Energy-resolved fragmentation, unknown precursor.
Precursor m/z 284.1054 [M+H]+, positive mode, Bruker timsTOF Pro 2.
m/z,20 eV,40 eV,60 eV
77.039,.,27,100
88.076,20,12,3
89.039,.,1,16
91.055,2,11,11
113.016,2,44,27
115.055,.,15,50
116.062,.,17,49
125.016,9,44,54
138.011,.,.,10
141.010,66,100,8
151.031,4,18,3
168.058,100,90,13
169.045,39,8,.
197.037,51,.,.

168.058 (C9H11ClN+) is most intense at low collision energy but is overtaken by 77.039 (C6H5+) at high collision energy.
1. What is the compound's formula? C14H18ClNO3
2. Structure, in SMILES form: CCC(NC(=O)C(C)C)(C(=O)O)c1ccc(Cl)cc1
3. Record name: 2-(4-chlorophenyl)-2-(2-methylpropanamido)butanoic acid
